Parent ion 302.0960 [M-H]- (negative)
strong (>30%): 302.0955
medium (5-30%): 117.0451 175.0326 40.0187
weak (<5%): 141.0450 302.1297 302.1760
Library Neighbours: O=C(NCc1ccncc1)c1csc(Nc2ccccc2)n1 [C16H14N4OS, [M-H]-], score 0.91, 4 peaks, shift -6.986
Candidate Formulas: C15H17N3O2S (-2.9 ppm), C9H22ClN3O4S (+4.4 ppm), C15H14FN3O3 (+4.5 ppm); 21 CHNOPSFCl formulas within 5 ppm
Formula: C15H17N3O2S
Fragments: 175.0326 C9H7N2S-; 40.0187 C2H2N-
Smiles: n1c(C(=O)NCC2CCCO2)csc1Nc1ccccc1
Instrument: Orbitrap ID-X
Collision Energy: merged NCE 20/45/60
